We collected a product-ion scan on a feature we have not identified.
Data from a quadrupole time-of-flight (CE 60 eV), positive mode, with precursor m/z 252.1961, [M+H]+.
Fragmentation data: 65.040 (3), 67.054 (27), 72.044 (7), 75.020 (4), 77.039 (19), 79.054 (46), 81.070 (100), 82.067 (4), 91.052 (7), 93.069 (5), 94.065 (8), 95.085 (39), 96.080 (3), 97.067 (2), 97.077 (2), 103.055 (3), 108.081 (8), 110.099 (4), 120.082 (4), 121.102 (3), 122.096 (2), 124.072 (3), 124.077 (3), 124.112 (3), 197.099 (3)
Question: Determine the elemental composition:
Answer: C15H25NO2
Question: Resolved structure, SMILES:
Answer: CC(O)(C(=O)N1CCC2(CCCC2)CC1)C1CC1
